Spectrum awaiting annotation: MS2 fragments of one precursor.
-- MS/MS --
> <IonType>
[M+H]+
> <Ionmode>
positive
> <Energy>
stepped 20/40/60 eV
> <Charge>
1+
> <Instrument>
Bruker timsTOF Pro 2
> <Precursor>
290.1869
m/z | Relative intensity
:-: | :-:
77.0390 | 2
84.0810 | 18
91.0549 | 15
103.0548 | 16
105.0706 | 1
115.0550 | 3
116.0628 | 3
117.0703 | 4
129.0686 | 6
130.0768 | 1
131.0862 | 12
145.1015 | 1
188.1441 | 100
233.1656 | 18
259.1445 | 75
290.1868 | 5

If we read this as [M+H]+, the neutral should be 290.1869 - 1.0073 = 289.1796 Da.
10 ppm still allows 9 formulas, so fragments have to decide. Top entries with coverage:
C9H23N9S -0.3 ppm, 40%
C16H23N3O2 +2.1 ppm, 97%
C11H24ClN7 +5.0 ppm, 40%
C9H20FN9O +7.4 ppm, 89%
The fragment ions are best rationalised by C16H23N3O2 (delta +2.1 ppm, RDBE 7).
With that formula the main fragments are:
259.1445 C15H19N2O2+, loss of methylamine (CH5N)
233.1656 C14H21N2O+, loss of C2H3NO
188.1441 C13H18N+, loss of C3H6N2O2
103.0548 C8H7+, loss of C8H17N3O2
84.0810 C5H10N+, loss of C11H14N2O2; tetrahydropyridinium (piperidine type)
Verdict: CNC(=O)NC(=O)C(C)N1CCC(c2ccccc2)CC1 (formula C16H23N3O2).
